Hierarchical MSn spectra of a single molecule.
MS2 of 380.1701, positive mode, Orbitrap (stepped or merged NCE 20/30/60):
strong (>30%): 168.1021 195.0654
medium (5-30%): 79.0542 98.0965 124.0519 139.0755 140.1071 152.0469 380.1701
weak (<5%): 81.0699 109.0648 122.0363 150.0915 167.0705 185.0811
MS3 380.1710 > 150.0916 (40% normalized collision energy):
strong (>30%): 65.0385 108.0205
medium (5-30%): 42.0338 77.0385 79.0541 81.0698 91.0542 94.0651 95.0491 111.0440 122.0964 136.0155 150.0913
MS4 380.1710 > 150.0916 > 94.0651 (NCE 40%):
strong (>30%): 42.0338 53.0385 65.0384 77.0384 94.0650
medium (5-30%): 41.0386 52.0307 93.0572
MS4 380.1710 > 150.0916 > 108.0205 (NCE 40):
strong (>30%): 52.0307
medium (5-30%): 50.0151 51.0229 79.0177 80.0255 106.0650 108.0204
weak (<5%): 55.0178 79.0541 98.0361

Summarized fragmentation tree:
C19H26NO7+ -(C10H14O6)-> C9H12NO+ -(C3H4O)-> C6H8N+
Q: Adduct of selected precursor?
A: [M+H]+
Q: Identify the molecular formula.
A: C19H25NO7
Q: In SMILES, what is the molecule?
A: COc1cc(C(=O)OC2(C(=O)O)CC3CCC(C2)N3C)cc(OC)c1OC
